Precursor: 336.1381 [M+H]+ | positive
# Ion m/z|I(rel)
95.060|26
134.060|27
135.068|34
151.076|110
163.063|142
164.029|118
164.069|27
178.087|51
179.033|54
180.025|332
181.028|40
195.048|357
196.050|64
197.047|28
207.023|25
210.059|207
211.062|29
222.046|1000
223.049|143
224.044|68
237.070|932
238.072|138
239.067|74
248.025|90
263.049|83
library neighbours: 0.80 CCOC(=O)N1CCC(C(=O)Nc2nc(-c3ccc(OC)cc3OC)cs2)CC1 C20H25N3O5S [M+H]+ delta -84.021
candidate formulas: C16H21N3O3S (+1.4 ppm), C19H17F4N (+3.3 ppm), C16H21F4NS (-6.7 ppm); 57 CHNOPSFCl formulas within 10 ppm
formula: C16H21N3O3S
groups: methoxy, urea, benzene ring, thiazole
smiles: COc1ccc(-c2csc(NC(=O)NC(C)(C)C)n2)c(OC)c1
name: 3-tert-butyl-1-[4-(2,4-dimethoxyphenyl)-1,3-thiazol-2-yl]urea
instrument: Bruker timsTOF Pro 2
collision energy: 40 eV
ccs: 181.6
